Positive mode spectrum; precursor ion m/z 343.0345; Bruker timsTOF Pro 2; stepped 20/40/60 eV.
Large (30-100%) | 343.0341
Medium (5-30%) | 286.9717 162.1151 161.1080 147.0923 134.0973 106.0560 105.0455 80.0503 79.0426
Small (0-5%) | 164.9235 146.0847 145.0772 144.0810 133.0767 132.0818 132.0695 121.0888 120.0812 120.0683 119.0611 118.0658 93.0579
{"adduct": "[M+H]+", "formula": "C14H15ClN2O2S2", "groups": "sulfonamide; pyridine; thiophene; aryl chloride", "smiles": "CC1(C)CN(S(=O)(=O)c2sccc2Cl)C1c1ccncc1"}
